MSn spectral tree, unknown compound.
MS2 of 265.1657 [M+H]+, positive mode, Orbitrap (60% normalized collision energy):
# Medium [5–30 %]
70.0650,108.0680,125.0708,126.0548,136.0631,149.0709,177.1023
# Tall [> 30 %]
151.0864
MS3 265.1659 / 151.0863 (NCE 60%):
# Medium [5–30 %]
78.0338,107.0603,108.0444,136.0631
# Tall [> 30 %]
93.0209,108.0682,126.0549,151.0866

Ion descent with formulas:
C13H21N4O2+, minus C5H10N2O gives C8H11N2O+
FORMULA	C13H20N4O2
SMILES	CCNC(=O)N1CCN(c2cc(OC)ccn2)CC1
